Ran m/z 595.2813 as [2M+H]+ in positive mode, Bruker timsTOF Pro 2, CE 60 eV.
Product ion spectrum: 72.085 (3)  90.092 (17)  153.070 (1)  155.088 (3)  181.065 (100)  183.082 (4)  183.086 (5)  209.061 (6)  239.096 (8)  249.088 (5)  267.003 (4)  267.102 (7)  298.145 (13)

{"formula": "C18H19NO3", "fragments": "298.145 C18H20NO3+, 267.102 C17H15O3+, 239.096 C15H13NO2+, 181.065 C13H9O+, 90.092 C4H12NO+", "smiles": "CC(CO)N(C)C(=O)Cc1cc2c(ccc3ccccc32)o1", "name": "N-(1-hydroxypropan-2-yl)-N-methyl-2-{naphtho[2,1-b]furan-2-yl}acetamide"}
